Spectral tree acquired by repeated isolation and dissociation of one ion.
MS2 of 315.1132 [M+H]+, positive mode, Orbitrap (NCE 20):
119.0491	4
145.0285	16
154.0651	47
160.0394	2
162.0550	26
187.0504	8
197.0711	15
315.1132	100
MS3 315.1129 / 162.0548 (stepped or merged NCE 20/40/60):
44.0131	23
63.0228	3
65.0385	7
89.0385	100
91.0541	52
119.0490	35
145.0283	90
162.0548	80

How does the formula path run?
C20H15N2O2+, minus C11H7N gives C9H8NO2+
Formula: C20H14N2O2
Smiles: O=C(NN=Cc1cccc2ccccc12)c1cc2ccccc2o1
